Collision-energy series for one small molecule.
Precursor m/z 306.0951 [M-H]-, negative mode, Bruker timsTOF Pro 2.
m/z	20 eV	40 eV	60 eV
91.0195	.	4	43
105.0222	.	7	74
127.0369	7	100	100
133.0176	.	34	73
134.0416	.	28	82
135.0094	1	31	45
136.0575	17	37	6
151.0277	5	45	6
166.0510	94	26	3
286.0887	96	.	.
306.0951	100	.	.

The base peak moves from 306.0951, C16H14F2NO3-, at the lowest energy to 127.0369, C7H5F2-, at the highest.
Question: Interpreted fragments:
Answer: 286.0887 C16H13FNO3-, 166.0510 C8H8NO3-, 151.0277 C7H5NO3-, 135.0094 C7H3O3-, 134.0416 C8H5FN-, 127.0369 C7H5F2-, 105.0222 C6H3NO-, 91.0195 C6H3O-
Question: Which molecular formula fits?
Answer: C16H15F2NO3
Question: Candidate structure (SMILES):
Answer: COc1ccc(C(=O)NCCc2c(F)cccc2F)c(O)c1
